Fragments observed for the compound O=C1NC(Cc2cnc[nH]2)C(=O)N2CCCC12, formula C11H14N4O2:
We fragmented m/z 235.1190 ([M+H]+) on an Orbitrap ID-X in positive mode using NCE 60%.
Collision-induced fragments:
70.065 43
81.045 12
82.052 35
83.060 20
93.045 15
95.060 4
110.071 100
162.103 5
